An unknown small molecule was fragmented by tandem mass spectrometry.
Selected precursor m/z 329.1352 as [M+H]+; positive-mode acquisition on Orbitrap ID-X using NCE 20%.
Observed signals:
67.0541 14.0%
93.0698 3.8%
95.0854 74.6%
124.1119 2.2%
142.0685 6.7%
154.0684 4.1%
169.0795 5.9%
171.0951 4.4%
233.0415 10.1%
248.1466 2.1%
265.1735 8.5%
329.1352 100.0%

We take [M+H]+, so the intact neutral weighs 329.1352 - 1.0073 = 328.1279 Da.
5 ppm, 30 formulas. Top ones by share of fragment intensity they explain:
C15H24N2O2S2 0.0 ppm, 100%
C13H18F2N6S -0.8 ppm, 92%
C12H22F2N2O4S +3.3 ppm, 85%
C10H19F3N6OS -4.2 ppm, 85%
Taking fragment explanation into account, C15H24N2O2S2 ranks highest (0.0 ppm; RDBE 5).
Formulas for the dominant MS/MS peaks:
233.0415 C8H13N2O2S2+, loss of C7H12
171.0951 C8H15N2S+, loss of C7H10O2S
169.0795 C8H13N2S+, loss of C7H12O2S
154.0684 C8H12NS+, loss of C7H13NO2S
142.0685 C7H12NS+, loss of C8H13NO2S
95.0854 C7H11+, loss of C8H14N2O2S2
67.0541 C5H7+, loss of C10H18N2O2S2
For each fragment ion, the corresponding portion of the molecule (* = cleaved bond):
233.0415 *S(=O)(=O)NCCc1csc(C(C)C)n1
171.0951 *NCCc1csc(C(C)C)n1
169.0795 *NCCc1csc(C(C)C)n1
154.0684 *CCc1csc(C(C)C)n1
Record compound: N-{2-[2-(propan-2-yl)-1,3-thiazol-4-yl]ethyl}-1-{spiro[2.3]hexan-5-yl}methanesulfonamide [C15H24N2O2S2] C1CC12CC(CS(=O)(=O)NCCc1csc(C(C)C)n1)C2
